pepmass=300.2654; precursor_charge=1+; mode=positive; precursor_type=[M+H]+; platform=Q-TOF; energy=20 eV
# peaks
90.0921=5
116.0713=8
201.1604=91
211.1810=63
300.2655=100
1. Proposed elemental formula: C16H33N3O2
2. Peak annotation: 211.1810 C12H23N2O+, 201.1604 C10H21N2O2+, 116.0713 C5H10NO2+
3. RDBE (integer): 2
4. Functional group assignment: alcohol, tertiary amine, urea
5. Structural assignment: CC(C)C(CNC(=O)N(C)C(C)CO)N1CCCCCC1
